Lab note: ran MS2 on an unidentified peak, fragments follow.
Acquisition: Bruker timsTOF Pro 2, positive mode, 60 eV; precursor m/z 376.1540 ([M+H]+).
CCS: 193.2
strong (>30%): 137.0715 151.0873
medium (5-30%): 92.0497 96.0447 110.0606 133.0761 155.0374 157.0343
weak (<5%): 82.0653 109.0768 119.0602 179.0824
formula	C18H22ClN5O2
smiles	Cc1nc(C)c(CCC(=O)N2CCN(c3ncccc3Cl)CC2)c(=O)[nH]1
